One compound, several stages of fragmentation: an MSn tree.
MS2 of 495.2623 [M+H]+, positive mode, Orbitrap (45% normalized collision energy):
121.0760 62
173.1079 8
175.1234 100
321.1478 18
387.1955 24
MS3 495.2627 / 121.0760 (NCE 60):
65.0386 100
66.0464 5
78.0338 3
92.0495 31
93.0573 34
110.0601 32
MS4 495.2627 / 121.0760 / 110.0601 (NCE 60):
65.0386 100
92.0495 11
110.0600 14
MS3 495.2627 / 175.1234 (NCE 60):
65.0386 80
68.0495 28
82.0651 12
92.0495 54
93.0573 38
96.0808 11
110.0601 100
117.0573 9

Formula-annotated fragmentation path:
C28H31N8O+, minus C21H22N6O gives C7H9N2+
C28H31N8O+, minus C17H16N6O gives C11H15N2+
1. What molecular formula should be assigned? C28H30N8O
2. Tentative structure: c1cncc(CN2CCC(n3ncc4c(N5CCOCC5)nc(-c5ccc6[nH]ccc6c5)nc43)CC2)c1
